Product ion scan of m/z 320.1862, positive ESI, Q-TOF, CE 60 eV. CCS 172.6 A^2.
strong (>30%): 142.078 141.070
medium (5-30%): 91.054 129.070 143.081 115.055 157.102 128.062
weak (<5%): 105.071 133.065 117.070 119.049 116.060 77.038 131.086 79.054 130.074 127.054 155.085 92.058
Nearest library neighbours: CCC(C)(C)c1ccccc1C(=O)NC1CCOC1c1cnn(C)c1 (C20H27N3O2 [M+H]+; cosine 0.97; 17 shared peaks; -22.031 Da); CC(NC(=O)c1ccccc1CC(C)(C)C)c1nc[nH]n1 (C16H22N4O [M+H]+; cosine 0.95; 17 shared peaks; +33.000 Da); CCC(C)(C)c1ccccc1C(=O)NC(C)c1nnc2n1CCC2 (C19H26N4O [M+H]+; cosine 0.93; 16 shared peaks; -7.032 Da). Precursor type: [M+H]+. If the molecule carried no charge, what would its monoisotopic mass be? 319.1784. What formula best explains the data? C18H25NO4. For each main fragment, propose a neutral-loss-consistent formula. 157.102 C12H13+, 142.078 C11H10+, 141.070 C11H9+, 129.070 C10H9+, 91.054 C7H7+. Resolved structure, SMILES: CC(C)(C)Cc1ccccc1C(=O)N1CCOC(C)(C(=O)O)C1. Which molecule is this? 4-[2-(2,2-dimethylpropyl)benzoyl]-2-methylmorpholine-2-carboxylic acid.
